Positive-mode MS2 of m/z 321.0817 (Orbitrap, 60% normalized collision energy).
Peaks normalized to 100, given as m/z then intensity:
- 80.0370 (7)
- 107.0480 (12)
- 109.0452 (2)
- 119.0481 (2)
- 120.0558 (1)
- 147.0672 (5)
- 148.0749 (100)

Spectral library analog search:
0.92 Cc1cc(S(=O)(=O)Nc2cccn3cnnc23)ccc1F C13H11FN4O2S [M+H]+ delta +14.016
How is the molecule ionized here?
[M+H]+
Which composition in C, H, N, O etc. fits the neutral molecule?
C14H13FN4O2S
Substructures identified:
sulfonamide; benzene ring; pyridine; aryl fluoride
Can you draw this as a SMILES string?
Cc1nc2c(NS(=O)(=O)c3ccc(F)c(C)c3)cccn2n1
Any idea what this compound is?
4-FLUORO-3-METHYL-N-{2-METHYL-[1,2,4]TRIAZOLO[1,5-A]PYRIDIN-8-YL}BENZENE-1-SULFONAMIDE
